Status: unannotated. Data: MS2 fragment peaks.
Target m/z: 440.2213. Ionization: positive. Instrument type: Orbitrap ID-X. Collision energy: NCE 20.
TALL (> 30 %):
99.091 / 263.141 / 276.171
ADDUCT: [M+H]+
FORMULA: C22H26FN7O2
SMILES: COc1ccc(CCNC(=O)N2CCN(Cc3nnnn3-c3cccc(F)c3)CC2)cc1
